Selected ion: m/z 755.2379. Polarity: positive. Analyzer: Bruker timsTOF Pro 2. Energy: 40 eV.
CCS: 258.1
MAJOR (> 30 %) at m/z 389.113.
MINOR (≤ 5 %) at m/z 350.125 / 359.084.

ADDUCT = [2M+Na]+
FORMULA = C17H22N2O5S
